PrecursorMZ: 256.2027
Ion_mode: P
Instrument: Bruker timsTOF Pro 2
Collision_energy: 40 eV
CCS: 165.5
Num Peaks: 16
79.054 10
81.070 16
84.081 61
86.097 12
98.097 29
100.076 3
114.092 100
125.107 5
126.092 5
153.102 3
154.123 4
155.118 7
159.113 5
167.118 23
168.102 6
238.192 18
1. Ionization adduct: [M+H]+
2. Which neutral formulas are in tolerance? C13H25N3O2 (+2.9 ppm)
3. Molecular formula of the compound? C13H25N3O2
4. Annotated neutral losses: H2O (water) to 238.192
5. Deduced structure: CCN1CCOC(C(=O)N2CCCCC2CN)C1
